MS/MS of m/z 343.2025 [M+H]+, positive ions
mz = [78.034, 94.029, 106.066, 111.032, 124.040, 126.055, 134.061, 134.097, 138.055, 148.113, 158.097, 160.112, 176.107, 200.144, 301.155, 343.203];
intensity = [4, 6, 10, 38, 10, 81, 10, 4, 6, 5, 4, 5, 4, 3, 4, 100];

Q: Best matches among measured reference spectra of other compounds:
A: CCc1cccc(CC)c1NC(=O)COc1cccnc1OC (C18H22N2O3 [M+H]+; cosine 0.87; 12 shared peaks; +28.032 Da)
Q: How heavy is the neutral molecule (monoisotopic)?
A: 342.1943
Q: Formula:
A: C20H26N2O3
Q: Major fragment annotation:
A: 160.112 C11H14N+; 148.113 C10H14N+; 138.055 C7H8NO2+; 134.097 C9H12N+; 126.055 C6H8NO2+; 124.040 C6H6NO2+; 111.032 C5H5NO2+; 94.029 C5H4NO+
Q: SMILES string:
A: COc1ncccc1OCC(=O)Nc1c(C(C)C)cccc1C(C)C
Q: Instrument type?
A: Bruker timsTOF Pro 2
Q: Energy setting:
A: stepped 20/40/60 eV
Q: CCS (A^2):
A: 185.3
